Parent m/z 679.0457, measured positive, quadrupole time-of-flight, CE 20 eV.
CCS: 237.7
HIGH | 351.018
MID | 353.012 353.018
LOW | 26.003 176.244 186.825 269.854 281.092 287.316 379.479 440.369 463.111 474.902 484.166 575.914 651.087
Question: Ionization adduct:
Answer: [2M+Na]+
Question: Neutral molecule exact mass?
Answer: 328.0285
Question: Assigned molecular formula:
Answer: C13H13ClN2O4S
Question: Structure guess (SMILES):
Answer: CC1(C)CN(S(=O)(=O)c2ccc(Cl)cc2C#N)C1C(=O)O
